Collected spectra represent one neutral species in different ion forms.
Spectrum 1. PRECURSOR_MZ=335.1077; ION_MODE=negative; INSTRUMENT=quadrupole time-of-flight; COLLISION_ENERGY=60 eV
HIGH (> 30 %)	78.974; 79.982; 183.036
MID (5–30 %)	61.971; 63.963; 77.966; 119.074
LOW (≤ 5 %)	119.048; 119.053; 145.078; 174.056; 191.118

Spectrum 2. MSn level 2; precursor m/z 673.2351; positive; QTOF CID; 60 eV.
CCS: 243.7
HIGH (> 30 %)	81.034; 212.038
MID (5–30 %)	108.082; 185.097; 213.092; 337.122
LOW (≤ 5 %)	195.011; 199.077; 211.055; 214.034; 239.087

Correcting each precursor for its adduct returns 336.1150 from 335.1077 as [M-H]-, 336.1139 from 673.2351 as [2M+H]+.
1. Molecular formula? C16H20N2O4S
2. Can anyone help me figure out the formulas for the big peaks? from the [M-H]- precursor, 183.036 C8H9NO2S-; 79.982 H2NO2S-; 78.974 HNO2S-; 63.963 O2S-; 61.971 NOS-
3. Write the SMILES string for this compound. CCN(Cc1ccoc1)C(=O)c1cc(C)c(C)c(S(N)(=O)=O)c1
